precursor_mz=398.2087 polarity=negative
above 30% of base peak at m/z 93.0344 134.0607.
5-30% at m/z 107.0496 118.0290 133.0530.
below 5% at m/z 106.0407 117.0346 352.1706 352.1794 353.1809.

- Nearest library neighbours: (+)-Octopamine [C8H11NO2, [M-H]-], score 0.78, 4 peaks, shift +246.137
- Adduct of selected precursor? [M+HCOO]-
- What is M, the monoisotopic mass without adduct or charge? 353.2103
- Composition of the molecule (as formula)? C21H27N3O2
- Can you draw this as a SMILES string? CC(C)N(C)Cc1ccccc1CNC(=O)NC1COc2ccccc21
- Instrument: Bruker timsTOF Pro 2
- Energy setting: 40 eV
- Collision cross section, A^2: 201.5
